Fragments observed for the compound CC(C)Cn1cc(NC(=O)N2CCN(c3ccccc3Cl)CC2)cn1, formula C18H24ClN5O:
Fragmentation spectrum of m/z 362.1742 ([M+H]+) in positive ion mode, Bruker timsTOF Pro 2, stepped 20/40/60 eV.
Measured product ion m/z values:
| m/z | rel. int. |
|---|---|
| 110.0357 | 49 |
| 118.0659 | 3 |
| 119.0736 | 3 |
| 154.0428 | 13 |
| 166.0985 | 100 |
| 197.0848 | 56 |
| 362.1747 | 13 |
CCS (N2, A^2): 199.2
